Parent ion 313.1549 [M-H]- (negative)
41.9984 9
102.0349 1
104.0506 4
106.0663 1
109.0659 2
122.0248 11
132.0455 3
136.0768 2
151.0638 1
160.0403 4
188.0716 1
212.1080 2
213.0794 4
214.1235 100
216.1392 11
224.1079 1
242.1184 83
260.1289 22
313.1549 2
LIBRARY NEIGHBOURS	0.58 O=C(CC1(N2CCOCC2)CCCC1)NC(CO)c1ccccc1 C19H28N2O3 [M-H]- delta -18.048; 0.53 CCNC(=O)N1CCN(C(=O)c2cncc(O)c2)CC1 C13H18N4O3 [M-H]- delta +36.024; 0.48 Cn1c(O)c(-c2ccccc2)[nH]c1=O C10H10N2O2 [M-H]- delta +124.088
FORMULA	C18H22N2O3
SMILES	N#CCCN(Cc1ccccc1)C(=O)C1CCCCC1C(=O)O
INSTRUMENT	Orbitrap ID-X, MSn scans merged into one pseudo-MS2
COLLISION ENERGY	merged NCE 15/20/40/60
